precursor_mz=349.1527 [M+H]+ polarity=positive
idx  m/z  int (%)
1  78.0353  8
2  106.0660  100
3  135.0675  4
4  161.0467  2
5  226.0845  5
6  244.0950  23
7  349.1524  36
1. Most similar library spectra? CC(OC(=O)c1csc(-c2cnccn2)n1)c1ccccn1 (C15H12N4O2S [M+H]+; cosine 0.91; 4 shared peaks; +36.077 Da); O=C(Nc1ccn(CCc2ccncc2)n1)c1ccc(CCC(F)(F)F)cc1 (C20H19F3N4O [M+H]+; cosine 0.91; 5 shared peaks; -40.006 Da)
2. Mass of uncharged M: 348.1447
3. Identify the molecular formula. C17H16N8O
4. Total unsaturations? 14
5. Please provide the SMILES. Cc1ccnc2nc(C(=O)Nc3ccn(CCc4ccccn4)n3)nn12
6. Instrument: Bruker timsTOF Pro 2
7. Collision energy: stepped 20/40/60 eV
8. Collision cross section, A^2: 183.9
